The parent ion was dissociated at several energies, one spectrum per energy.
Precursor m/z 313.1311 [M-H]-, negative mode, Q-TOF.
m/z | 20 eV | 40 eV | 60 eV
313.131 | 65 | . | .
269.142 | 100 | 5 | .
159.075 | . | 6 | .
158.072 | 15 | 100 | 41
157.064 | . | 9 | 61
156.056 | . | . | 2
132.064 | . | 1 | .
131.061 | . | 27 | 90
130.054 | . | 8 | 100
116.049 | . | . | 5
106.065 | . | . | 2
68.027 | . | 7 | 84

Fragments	269.142 C15H17N4O-, 158.072 C9H8N3-, 157.064 C11H9O-, 68.027 C2H2N3-
Formula	C16H18N4O3
Smiles	c1(C)cc(-n2cncn2)ccc1C(=O)N1CCCC(C(=O)O)C1
Name	1-[2-methyl-4-(1H-1,2,4-triazol-1-yl)benzoyl]piperidine-3-carboxylic acid
